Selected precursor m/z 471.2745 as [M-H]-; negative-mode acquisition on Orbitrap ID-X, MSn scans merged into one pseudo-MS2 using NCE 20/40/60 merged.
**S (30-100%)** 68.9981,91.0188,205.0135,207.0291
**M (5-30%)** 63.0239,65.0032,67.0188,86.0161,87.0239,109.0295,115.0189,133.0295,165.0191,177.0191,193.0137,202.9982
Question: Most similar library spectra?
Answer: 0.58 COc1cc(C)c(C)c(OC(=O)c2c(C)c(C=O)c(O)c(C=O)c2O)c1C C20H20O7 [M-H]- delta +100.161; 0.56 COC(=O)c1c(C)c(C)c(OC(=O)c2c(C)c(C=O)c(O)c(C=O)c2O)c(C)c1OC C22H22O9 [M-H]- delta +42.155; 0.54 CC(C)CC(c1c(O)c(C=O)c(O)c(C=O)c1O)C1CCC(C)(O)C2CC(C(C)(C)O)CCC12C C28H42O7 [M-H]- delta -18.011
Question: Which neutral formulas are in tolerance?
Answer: C28H40O6 (-1.5 ppm), C24H37ClN8 (-2.5 ppm), C21H46ClN2O5P (-3.2 ppm), C25H41FO7 (-3.9 ppm); 56 CHNOPSFCl formulas within 5 ppm
Question: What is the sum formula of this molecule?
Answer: C28H40O6
Question: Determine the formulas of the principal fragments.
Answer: 207.0291 C10H7O5-, 205.0135 C10H5O5-, 193.0137 C9H5O5-, 177.0191 C9H5O4-, 63.0239 C5H3-
Question: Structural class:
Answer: Prenol lipids / Sesquiterpenoids
Question: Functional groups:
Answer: aldehyde; phenol; alcohol; benzene ring
Question: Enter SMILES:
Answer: CC(C)CC(c1c(O)c(C=O)c(O)c(C=O)c1O)C1(C)CCC2C1C1C(CCC2(C)O)C1(C)C
Question: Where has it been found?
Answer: Eucalyptus globulus, Eucalyptus macrocarpa and others
